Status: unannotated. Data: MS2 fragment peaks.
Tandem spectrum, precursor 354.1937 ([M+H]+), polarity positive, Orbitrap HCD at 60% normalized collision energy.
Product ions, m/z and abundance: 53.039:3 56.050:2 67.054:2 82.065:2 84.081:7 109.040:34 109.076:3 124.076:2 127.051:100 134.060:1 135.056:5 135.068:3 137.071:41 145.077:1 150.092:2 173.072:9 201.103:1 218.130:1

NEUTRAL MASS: 353.1852
PRECURSOR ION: C19H24N5O2+
FRAGMENTS: 173.072 C10H9N2O+; 137.071 C7H9N2O+; 109.040 C5H5N2O+
FORMULA: C19H23N5O2
RDBE: 11
GROUPS: amide; benzene ring; piperidine; imidazole; pyrazole
SMILES: CCn1nc(C)cc1C(=O)N1CCC(n2c(=O)[nH]c3ccccc32)CC1
